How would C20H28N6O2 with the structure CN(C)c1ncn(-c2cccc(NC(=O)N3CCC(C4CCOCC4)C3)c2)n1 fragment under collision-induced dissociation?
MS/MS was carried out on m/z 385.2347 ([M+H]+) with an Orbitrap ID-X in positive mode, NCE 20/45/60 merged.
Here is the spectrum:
mzs = { 385.2345,230.1038,228.0881,215.0803,214.0726,187.0615,175.0867,159.0552,156.1381,71.0602 };
intensities = { 45.6,100.0,2.6,13.8,4.4,4.1,8.9,2.2,3.9,2.8 };
assignment = ["C20H29N6O2+","C11H12N5O+","C11H10N5O+","","C10H8N5O+","C9H7N4O+","C10H11N2O+","C9H7N2O+","C9H18NO+","C3H7N2+"]
